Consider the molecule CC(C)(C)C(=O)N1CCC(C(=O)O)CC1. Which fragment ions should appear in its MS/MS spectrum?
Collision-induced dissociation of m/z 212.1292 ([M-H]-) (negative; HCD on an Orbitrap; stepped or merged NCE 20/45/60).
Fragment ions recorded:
41.9981	3	CNO-
100.0763	11	C5H10NO-
168.1387	14	C10H18NO-
212.1284	100	C11H18NO3-
